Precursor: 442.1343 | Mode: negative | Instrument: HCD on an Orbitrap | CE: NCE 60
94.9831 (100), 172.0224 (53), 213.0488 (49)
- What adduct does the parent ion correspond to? [M-H]-
- Empirical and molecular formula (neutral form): C24H21N5O2S
- Elemental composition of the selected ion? C24H20N5O2S-
- Substructure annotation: amide, benzene ring, thiophene, pyrazole
- Elucidated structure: Cc1nn(-c2ccccc2)c2sc(C(=O)Nc3c(C)n(C)n(-c4ccccc4)c3=O)cc12
